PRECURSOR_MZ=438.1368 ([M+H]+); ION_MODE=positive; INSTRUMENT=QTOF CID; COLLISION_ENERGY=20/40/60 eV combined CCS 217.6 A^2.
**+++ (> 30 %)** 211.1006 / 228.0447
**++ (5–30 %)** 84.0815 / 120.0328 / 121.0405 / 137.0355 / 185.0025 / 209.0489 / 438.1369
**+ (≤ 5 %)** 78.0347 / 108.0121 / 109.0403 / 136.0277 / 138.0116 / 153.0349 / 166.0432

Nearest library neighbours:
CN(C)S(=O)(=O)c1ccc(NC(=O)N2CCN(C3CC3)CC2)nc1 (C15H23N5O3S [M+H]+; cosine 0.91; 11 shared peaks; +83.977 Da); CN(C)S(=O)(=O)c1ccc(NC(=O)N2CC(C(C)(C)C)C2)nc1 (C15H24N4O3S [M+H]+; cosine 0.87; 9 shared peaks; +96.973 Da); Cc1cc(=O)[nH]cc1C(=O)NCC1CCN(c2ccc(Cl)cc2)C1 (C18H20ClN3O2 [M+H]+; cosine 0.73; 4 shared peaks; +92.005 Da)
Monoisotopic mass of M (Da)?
437.1288
Give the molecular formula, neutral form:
C19H24ClN5O3S
Q: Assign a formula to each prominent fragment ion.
209.0489 C8H9N4OS+; 121.0405 C6H5N2O+; 84.0815 C5H10N+
What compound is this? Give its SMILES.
CN(C)S(=O)(=O)c1ccc(NC(=O)N2CCC(Nc3ccc(Cl)cc3)CC2)nc1
